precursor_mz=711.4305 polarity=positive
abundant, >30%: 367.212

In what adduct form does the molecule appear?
[2M+Na]+
What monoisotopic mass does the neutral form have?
344.2212
What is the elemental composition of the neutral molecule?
C19H28N4O2
Write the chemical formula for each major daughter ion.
367.212 C19H28N4NaO2+
Instrument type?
Bruker timsTOF Pro 2
Collision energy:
20 eV
Collision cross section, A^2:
274.2
